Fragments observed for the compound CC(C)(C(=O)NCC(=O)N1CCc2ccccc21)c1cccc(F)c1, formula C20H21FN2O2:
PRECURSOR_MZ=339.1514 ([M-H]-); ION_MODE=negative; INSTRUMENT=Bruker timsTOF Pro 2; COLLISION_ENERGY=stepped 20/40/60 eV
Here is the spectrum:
116.050 163
118.066 143
137.076 125
201.066 35
205.054 64
220.079 999
339.152 284
Ion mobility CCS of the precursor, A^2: 182.0
